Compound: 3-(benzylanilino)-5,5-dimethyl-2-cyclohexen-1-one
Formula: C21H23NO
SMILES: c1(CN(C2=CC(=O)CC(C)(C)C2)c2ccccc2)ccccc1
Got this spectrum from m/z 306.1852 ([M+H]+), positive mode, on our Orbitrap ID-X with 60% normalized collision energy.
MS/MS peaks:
+++ (above 30% of base peak): 91.0539 [C7H7+]. ++ (5-30%): 159.0677 [C10H9NO+]	215.1309 [C14H17NO+]. + (below 5%): 65.0383 [C5H5+].
